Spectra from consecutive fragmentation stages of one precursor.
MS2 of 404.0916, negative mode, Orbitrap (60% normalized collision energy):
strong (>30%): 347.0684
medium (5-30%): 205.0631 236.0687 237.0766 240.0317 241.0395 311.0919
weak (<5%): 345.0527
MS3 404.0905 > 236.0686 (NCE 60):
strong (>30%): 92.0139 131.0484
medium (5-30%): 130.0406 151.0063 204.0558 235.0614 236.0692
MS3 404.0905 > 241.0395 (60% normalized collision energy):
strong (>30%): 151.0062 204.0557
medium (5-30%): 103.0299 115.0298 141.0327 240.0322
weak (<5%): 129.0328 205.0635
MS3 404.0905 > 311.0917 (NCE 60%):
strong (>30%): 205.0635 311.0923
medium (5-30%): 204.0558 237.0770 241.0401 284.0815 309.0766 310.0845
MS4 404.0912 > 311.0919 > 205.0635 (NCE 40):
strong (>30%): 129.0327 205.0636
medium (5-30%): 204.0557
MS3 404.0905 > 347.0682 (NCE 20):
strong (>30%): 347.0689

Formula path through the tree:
C21H15ClN5O2- -(C8H7ClNO)-> C13H8N4O-
C21H15ClN5O2- -(C7H12ClO2)-> C14H3N5-
C21H15ClN5O2- -(C2H4ClNO)-> C19H11N4O- -(C6H4NO)-> C13H7N3-
C21H15ClN5O2- -(C2H3NO)-> C19H12ClN4O-
{"adduct": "[M-H]-", "formula": "C21H16ClN5O2", "smiles": "CNC(=O)c1cc(C(=O)c2ccc3nc(Nc4ccc(Cl)cc4)[nH]c3c2)ccn1", "name": "4-{2-[(4-CHLOROPHENYL)AMINO]-1H-1,3-BENZODIAZOLE-5-CARBONYL}-N-METHYLPYRIDINE-2-CARBOXAMIDE"}
